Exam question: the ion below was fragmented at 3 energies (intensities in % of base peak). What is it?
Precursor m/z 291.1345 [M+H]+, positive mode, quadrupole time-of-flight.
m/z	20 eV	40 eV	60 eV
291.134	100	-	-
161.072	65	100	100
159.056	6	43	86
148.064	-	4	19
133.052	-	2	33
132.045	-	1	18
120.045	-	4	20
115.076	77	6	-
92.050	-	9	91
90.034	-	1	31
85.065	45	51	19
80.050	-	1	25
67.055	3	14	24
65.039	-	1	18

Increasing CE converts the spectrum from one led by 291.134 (C15H19N2O4+) to one led by 161.072 (C9H9N2O+).
formula	C15H18N2O4
smiles	Cc1nc2c(NC(=O)COCC3CCCO3)cccc2o1
name	N-(2-methyl-1,3-benzoxazol-4-yl)-2-[(oxolan-2-yl)methoxy]acetamide
